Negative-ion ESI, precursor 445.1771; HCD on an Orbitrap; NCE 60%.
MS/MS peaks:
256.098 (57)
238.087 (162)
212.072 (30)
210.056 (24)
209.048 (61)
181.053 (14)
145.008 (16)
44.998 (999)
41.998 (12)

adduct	[M+HCOO]-
formula	C25H24N2O3
precursor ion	C26H25N2O5-
smiles	CCN1C(=O)c2ccccc2Oc2ccc(C(=O)NCC(C)c3ccccc3)cc21
name	10-ETHYL-11-OXO-N-(2-PHENYLPROPYL)-10,11-DIHYDRODIBENZO[B,F][1,4]OXAZEPINE-8-CARBOXAMIDE
